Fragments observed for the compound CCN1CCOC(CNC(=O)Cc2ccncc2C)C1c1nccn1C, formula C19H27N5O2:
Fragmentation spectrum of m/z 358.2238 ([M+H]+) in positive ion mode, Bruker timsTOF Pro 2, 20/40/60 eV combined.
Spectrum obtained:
intense (30-100%): 126.092 [C7H12NO+]. moderate (5-30%): 358.224 [C19H28N5O2+] / 276.171 [C15H22N3O2+] / 225.171 [C11H21N4O+] / 98.061 [C5H8NO+]. faint (0-5%): 134.060 [C8H8NO+] / 114.092 [C6H12NO+] / 83.061 [C4H7N2+].
Collision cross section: 180.7
